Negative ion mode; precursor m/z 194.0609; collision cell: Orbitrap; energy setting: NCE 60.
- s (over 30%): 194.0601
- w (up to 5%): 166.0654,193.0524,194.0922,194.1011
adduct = [M-H]-
neutral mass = 195.0684
formula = C13H9NO
precursor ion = C13H8NO-
